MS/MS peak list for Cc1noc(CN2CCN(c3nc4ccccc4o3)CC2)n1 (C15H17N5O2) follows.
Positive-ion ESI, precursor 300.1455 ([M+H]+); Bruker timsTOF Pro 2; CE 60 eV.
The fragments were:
77.0396 / 13; 80.0504 / 45; 82.0660 / 35; 90.0344 / 14; 91.0548 / 27; 92.0499 / 9; 93.0344 / 33; 106.0657 / 10; 117.0576 / 22; 119.0377 / 14; 120.0451 / 15; 134.0585 / 62; 135.0565 / 52; 145.0405 / 9; 147.0564 / 26; 159.0565 / 13; 161.0715 / 100; 173.0713 / 14; 186.0667 / 14; 187.0879 / 13
CCS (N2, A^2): 174.0
